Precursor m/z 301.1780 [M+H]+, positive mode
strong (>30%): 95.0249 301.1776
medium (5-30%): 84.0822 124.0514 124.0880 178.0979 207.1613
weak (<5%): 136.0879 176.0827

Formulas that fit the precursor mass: C15H20N6O (+2.9 ppm), C9H22F2N6O3 (-4.7 ppm), C11H26ClFN4O2 (-7.0 ppm), C12H26F2N2O2S (+8.1 ppm), C17H29ClS (+9.6 ppm); 22 CHNOPSFCl formulas within 10 ppm. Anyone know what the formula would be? C15H20N6O. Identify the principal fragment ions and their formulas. 178.0979 C9H12N3O+; 124.0880 C6H10N3+; 124.0514 C5H6N3O+; 95.0249 C4H3N2O+; 84.0822 C5H10N+. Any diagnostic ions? 84.0822 = tetrahydropyridinium (piperidine type). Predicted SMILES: Cc1ccc(N(C)C2CCN(C(=O)c3cc[nH]n3)CC2)nn1. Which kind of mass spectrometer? Bruker timsTOF Pro 2. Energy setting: stepped 20/40/60 eV. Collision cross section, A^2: 169.4.
